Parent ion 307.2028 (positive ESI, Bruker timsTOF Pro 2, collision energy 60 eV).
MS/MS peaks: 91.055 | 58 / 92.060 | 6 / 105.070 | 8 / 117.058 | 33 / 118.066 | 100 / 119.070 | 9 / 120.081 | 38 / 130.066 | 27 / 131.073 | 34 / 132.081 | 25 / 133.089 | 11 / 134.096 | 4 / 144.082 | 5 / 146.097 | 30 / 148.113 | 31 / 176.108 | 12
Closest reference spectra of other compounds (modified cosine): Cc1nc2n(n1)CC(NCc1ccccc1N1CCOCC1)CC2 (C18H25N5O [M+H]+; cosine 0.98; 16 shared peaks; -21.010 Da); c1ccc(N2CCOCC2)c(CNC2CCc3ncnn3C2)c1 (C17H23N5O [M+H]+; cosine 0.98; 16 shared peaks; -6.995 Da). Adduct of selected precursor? [M+H]+. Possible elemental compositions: C17H26N2O3 (+3.9 ppm), C15H28F2N2S (+4.6 ppm), C17H26F4 (-5.0 ppm), C14H30N2O3S (-7.2 ppm), C22H26O (-9.3 ppm); 15 CHNOPSFCl formulas within 10 ppm. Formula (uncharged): C17H26N2O3. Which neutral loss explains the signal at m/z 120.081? C9H17NO3. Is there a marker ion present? 91.055 = benzyl/tropylium. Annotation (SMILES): OC1(CNCc2ccccc2N2CCOCC2)CCOCC1. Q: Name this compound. 4-[({[2-(morpholin-4-yl)phenyl]methyl}amino)methyl]oxan-4-ol.
